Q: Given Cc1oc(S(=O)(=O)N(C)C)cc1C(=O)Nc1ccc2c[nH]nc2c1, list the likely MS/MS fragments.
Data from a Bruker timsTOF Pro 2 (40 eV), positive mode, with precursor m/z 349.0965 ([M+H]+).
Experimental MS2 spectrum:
**BIG PEAKS, above 30% of base peak** 124.0762 / 169.0670 / 170.0646 / 184.0832 / 185.0760 / 194.0714 / 195.0594 / 197.0593 / 212.0819 / 216.0329 / 225.0535 / 239.0694
